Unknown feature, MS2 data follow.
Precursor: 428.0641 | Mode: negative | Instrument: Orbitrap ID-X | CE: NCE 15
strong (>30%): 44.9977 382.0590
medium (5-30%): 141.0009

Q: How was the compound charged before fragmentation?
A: [M+HCOO]-
Q: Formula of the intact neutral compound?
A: C17H18FNO4S2
Q: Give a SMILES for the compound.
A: O=S(=O)(c1ccccc1)C1CCN(S(=O)(=O)Cc2cccc(F)c2)C1
